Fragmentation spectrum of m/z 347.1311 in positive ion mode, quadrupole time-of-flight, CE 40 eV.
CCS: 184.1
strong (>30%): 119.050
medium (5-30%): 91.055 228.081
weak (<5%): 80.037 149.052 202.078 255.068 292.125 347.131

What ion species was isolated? [M+H]+. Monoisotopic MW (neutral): 346.1230. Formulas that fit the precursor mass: C14H29Cl2O3P (+2.0 ppm), C20H15FN4O (+2.4 ppm), C13H22ClF3N2O3 (-9.5 ppm); 80 CHNOPSFCl formulas within 10 ppm. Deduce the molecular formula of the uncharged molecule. C20H15FN4O. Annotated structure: c1cc(C(=O)Nc2c(-c3ccc(F)cc3)nc3ncccn23)ccc1C. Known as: N-[2-(4-fluorophenyl)imidazo[1,2-a]pyrimidin-3-yl]-4-methylbenzamide.
